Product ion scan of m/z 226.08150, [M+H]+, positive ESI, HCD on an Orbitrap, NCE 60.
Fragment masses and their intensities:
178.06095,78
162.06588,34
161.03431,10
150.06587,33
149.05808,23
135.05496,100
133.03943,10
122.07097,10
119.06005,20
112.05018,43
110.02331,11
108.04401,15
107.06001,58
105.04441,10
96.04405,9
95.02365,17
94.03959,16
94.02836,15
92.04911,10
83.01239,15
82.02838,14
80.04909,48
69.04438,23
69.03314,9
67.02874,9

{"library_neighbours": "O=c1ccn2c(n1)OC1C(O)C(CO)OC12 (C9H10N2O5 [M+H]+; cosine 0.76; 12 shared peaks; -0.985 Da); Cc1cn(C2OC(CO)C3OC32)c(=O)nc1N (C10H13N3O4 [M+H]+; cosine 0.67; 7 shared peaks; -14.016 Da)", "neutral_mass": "225.0750", "formula": "C9H11N3O4", "precursor_ion": "C9H12N3O4+", "class": "Organic oxygen compounds > Organooxygen compounds > Ethers", "name": "Ancitabine", "smiles": "N=c1ccn2c(n1)OC1C(O)C(CO)OC12"}
